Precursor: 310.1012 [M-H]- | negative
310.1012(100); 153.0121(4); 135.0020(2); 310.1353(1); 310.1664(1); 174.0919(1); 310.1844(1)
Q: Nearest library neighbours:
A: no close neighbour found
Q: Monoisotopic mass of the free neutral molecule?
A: 311.1092
Q: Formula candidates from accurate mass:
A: C17H17N3OS (-2.4 ppm), C10H14FN9S (+2.5 ppm), C9H16ClF2N7O (+3.8 ppm), C11H22ClN3O3S (+4.6 ppm), C17H14FN3O2 (+4.7 ppm); 22 CHNOPSFCl formulas within 5 ppm
Q: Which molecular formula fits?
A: C17H17N3OS
Q: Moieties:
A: amide, benzene ring
Q: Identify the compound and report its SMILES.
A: CCC(C)c1ccccc1NC(=O)c1ccc2nsnc2c1
Q: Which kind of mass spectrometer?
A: Orbitrap ID-X
Q: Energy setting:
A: NCE 20
